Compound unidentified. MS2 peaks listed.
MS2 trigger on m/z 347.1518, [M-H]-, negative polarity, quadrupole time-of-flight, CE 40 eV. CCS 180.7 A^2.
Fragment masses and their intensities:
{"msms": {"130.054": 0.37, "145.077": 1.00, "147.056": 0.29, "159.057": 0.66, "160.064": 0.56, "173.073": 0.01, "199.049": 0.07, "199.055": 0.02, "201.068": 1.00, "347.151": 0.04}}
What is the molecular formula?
C20H20N4O2
Top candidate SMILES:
Cc1[nH]c(=O)c(C#N)c(C)c1CCC(=O)Nc1ccc2ccn(C)c2c1
